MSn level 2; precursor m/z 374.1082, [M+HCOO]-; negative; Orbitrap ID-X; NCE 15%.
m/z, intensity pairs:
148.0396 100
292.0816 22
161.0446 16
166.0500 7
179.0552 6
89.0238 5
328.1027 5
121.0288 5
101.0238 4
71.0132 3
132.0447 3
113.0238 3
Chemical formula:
C14H19NO8
Functional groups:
alcohol, nitrile, glycoside
Structure, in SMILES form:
O(C1OC(CO)C(O)C(O)C1O)C1C(=CC#N)C=CC(O)C1O
Identity:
Lithospermoside
